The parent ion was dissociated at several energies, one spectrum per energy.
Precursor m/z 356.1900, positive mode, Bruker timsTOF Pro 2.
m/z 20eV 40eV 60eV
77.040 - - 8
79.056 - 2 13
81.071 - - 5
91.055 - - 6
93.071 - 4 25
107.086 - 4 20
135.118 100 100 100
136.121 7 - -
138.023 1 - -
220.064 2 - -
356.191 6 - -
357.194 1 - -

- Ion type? [M+H]+
- Which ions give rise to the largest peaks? 135.118 C10H15+, 107.086 C8H11+, 93.071 C7H9+, 79.056 C6H7+
- Candidate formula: C18H29NO4S
- Annotation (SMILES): CC1OCCC1S(=O)(=O)C(C)C(=O)NC12CC3CC(CC(C3)C1)C2
